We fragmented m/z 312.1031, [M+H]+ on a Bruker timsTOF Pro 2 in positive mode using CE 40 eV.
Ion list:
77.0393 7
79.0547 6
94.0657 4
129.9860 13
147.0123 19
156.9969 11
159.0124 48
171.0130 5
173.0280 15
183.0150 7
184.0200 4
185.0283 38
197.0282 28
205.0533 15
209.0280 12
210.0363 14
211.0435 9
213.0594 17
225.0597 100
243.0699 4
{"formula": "C13H15ClFN5O", "smiles": "OC1(Cn2ccnn2)CCCN(c2ncc(Cl)cc2F)C1"}
